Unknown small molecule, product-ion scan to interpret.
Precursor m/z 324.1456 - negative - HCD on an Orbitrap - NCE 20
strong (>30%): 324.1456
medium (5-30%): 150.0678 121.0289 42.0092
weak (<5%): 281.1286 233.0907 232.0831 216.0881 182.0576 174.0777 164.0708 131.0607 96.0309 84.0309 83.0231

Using [M-H]-, the arithmetic 324.1456 + 1.0073 gives 325.1529 Da for M.
Within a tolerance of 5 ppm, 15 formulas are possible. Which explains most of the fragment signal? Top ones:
C9H23N7O4S -1.1 ppm, 74%
C17H19N5O2 -3.1 ppm, 96%
C10H24N5O5P +4.2 ppm, 56%
Given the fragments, C17H19N5O2 is the most plausible formula (-3.1 ppm; RDBE 11).
Peak-by-peak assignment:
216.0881 C10H10N5O-, loss of C7H8O
96.0309 C2H2N5-, loss of C15H16O2
84.0309 CH2N5-, loss of C16H16O2
Substructure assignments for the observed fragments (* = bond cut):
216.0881 *c1c(CNc2nn[nH]n2)cccc1OCC
96.0309 *CNc1nn[nH]n1
84.0309 *Nc1nn[nH]n1
ID: CCOc1cccc(CNc2nn[nH]n2)c1OCc1ccccc1  FORMULA: C17H19N5O2
